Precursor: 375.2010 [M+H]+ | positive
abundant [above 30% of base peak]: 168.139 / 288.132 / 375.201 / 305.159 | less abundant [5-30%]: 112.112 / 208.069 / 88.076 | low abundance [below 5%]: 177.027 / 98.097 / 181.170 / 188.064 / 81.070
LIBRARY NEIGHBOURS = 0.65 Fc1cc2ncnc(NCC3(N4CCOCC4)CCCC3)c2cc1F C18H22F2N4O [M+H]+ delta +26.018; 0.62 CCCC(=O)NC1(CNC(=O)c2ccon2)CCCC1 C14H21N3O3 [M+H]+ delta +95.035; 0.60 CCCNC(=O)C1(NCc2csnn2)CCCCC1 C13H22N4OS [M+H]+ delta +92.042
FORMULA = C17H25F3N4O2
FRAGMENTS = 305.159 C13H20F3N4O+; 288.132 C13H17F3N3O+; 208.069 C7H9F3N3O+; 177.027 C6H4F3N2O+; 168.139 C10H18NO+; 112.112 C7H14N+; 98.097 C6H12N+; 88.076 C4H10NO+
SMILES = CCCC(=O)NC1CCC(N(C)C(=O)c2cnn(C)c2C(F)(F)F)CC1
INSTRUMENT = Bruker timsTOF Pro 2
COLLISION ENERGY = 20 eV
CCS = 186.0
